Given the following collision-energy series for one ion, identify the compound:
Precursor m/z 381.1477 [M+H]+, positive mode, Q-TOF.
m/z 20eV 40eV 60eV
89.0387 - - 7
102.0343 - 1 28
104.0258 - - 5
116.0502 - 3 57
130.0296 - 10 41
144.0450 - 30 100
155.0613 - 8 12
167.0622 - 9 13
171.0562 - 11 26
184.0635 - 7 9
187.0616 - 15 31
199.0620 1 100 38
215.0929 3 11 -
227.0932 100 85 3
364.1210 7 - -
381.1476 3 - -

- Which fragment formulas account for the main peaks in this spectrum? 227.0932 C12H11N4O+, 215.0929 C11H11N4O+, 187.0616 C9H7N4O+, 167.0622 C8H8FN2O+, 155.0613 C7H8FN2O+, 102.0343 C7H4N+
- Elemental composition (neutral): C19H17FN6O2
- Suggested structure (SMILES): CCn1c(=O)c2ccccc2n2c(CNc3ccc(C(N)=O)c(F)c3)nnc12
- Library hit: 4-[({4-ethyl-5-oxo-4H,5H-[1,2,4]triazolo[4,3-a]quinazolin-1-yl}methyl)amino]-2-fluorobenzamide
